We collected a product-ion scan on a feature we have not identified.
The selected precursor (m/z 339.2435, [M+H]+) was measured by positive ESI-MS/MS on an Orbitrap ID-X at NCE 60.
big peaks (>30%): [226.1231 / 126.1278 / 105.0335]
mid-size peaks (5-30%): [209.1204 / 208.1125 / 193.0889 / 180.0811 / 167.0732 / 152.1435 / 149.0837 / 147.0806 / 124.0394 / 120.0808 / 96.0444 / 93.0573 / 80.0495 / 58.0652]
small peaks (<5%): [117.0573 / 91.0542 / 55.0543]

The [M+H]+ assignment implies a neutral mass of 339.2435 - 1.0073 = 338.2362 Da.
Formula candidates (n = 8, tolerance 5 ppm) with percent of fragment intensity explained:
C14H32ClFN6 +0.4 ppm, 42%
C22H30N2O +1.2 ppm, 98%
C19H31FN2O2 -2.2 ppm, 45%
C14H34N4O3S +3.1 ppm, 22%
Preferred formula C22H30N2O -- +1.2 ppm, RDBE 9, strongest fragment support.
Major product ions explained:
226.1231 C15H16NO+, loss of C7H15N
208.1125 C15H14N+, loss of C7H17NO
193.0889 C14H11N+, loss of C8H20NO
180.0811 C13H10N+, loss of C9H21NO
167.0732 C12H9N+, loss of C10H22NO
147.0806 C10H11O+, loss of C12H20N2
126.1278 C8H16N+, loss of C14H15NO
120.0808 C8H10N+, loss of C14H21NO
105.0335 C7H5O+, loss of C15H26N2
Structural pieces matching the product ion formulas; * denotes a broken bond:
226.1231 *CCCC(O)(c1ccccc1)c1ccccn1
208.1125 *CCCC(*)(c1ccccc1)c1ccccn1
193.0889 *CCC(*)(c1ccccc1)c1ccccn1
180.0811 *CC(*)(c1ccccc1)c1ccccn1
Compound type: Phenylbutylamines
The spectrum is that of Pirmenol, C22H30N2O, SMILES CC1CCCC(C)N1CCCC(O)(c1ccccc1)c1ccccn1.
